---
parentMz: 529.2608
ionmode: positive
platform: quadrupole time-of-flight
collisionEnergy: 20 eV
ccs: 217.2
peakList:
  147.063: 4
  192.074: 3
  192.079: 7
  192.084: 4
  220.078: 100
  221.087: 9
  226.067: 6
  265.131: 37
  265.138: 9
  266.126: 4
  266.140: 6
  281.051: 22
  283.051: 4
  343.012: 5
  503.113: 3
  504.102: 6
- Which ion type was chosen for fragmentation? [2M+H]+
- Molecular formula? C14H17FN2O2
- What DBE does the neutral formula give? 7
- Structure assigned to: 1-(3-fluorobenzoyl)-N,N-dimethylpyrrolidine-2-carboxamide
- Please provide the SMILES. CN(C)C(=O)C1CCCN1C(=O)c1cccc(F)c1
